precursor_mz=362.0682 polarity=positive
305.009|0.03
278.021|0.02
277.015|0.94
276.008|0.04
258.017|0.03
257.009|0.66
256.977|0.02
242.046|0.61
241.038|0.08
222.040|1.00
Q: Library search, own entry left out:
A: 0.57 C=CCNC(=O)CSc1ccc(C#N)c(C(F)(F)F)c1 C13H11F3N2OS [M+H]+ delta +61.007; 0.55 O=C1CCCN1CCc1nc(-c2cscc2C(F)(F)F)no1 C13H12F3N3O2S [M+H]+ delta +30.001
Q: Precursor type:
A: [M+H]+
Q: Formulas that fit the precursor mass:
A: C12H22Cl2NO5P (-0.9 ppm), C15H12ClF4N3O (+1.2 ppm), C13H9ClFN9O (+1.8 ppm), C13H8F5N5O2 (+3.1 ppm); 60 CHNOPSFCl formulas within 5 ppm
Q: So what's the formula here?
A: C15H12ClF4N3O
Q: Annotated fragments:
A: 277.015 C11H6ClF4N2+, 257.009 C11H5ClF3N2+, 242.046 C11H6F4N2+
Q: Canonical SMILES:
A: Cn1cc(C(F)(F)F)nc1-c1cc(C(=O)NC2CC2)c(Cl)cc1F
Q: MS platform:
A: Orbitrap ID-X
Q: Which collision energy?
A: 60% (normalized)
